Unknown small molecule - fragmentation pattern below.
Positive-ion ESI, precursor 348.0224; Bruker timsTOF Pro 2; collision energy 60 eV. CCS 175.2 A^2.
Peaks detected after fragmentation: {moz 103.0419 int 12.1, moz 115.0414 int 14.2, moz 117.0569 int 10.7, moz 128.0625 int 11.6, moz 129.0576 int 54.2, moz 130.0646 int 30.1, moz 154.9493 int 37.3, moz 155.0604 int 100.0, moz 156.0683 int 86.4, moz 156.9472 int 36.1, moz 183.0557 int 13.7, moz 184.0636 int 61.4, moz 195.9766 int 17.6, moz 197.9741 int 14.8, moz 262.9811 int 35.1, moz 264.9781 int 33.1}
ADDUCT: [M+H]+
FORMULA: C12H10BrN7O
SMILES: Cc1c(C(=O)Nc2nnn[nH]2)cnn1-c1cccc(Br)c1
NAME: 1-(3-bromophenyl)-5-methyl-N-(1H-1,2,3,4-tetrazol-5-yl)-1H-pyrazole-4-carboxamide
